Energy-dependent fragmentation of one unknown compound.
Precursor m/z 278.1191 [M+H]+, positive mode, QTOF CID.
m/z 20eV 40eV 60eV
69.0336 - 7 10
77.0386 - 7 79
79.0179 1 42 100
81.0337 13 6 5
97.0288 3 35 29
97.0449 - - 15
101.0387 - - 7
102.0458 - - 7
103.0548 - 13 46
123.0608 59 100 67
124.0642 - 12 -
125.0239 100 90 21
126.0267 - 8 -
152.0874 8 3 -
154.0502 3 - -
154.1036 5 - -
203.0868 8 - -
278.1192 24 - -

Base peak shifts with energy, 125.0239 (C6H5O3+) first, then 79.0179 (C5H3O+) at the top of the ramp.
formula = C15H16FNO3
smiles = c1cc(C)cc(CN(C)Cc2ccc(C(=O)O)o2)c1F
name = 5-({[(2-fluoro-5-methylphenyl)methyl](methyl)amino}methyl)furan-2-carboxylic acid
